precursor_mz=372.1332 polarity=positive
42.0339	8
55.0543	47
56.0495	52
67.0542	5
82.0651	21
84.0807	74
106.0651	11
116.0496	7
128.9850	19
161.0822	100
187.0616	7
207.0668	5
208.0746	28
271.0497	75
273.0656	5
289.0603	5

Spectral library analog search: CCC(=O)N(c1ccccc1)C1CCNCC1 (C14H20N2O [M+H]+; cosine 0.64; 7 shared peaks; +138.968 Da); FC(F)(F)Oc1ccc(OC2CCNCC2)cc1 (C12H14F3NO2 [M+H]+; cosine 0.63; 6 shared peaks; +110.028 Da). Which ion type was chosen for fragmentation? [M+H]+. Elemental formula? C17H18ClN7O. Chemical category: Organic acids and derivatives > Carboxylic acids and derivatives > Carboxylic acid derivatives. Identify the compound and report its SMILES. O=C(Nc1cn[nH]c1-c1ccccn1)c1nn(C2CCNCC2)cc1Cl. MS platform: Orbitrap ID-X. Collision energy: NCE 60%.
